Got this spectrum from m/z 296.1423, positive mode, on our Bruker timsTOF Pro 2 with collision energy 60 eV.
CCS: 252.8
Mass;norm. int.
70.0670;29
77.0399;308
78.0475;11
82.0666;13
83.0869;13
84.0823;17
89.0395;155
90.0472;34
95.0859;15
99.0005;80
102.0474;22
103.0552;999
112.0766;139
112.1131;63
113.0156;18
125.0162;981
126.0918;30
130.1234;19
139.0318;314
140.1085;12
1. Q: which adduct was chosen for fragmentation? [M+H]+
2. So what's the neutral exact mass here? 295.1339
3. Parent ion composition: C16H23ClNO2+
4. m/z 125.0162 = C7H6Cl+
5. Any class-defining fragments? 125.0162 = chlorobenzyl; 77.0399 = phenyl; 70.0670 = pyrrolinium (proline/pyrrolidine immonium)
6. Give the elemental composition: C16H22ClNO2
7. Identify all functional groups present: amide; alcohol; benzene ring; pyrrolidine; aryl chloride
8. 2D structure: C(CCO)C1CCN(C(=O)CCc2cccc(Cl)c2)C1
